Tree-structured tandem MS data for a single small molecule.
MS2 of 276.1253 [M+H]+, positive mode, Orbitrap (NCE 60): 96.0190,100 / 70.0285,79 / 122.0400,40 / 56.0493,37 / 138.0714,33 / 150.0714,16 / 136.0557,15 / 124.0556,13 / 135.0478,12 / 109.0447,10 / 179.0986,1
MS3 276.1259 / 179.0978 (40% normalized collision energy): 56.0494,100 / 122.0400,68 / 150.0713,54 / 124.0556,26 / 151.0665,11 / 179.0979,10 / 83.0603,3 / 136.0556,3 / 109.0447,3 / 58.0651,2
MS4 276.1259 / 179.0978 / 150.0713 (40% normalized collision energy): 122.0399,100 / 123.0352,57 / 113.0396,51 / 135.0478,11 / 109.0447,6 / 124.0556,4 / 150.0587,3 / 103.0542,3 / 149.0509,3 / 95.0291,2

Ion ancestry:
C13H15FN5O+, minus C3H3N3O gives C10H12FN2+, minus CH3N gives C9H9FN+
What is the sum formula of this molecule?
C13H14FN5O
Structure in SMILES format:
O=C(c1cn[nH]n1)N1CCN(c2ccc(F)cc2)CC1
